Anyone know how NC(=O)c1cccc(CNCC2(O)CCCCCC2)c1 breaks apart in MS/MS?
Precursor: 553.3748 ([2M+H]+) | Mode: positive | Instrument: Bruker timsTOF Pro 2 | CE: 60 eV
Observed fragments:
strong (>30%): 259.1820 [C16H23N2O+] 134.0610 [C8H8NO+]
medium (5-30%): 151.0877 [C8H11N2O+] 109.1022 [C8H13+]
weak (<5%): 163.0890 [C9H11N2O+]
